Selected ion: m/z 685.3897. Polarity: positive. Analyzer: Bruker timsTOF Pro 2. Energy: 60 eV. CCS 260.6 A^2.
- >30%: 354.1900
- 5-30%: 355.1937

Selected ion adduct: [2M+Na]+
Neutral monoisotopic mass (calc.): 331.2008
Which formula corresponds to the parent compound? C17H25N5O2
Label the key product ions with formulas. 354.1900 C17H25N5NaO2+
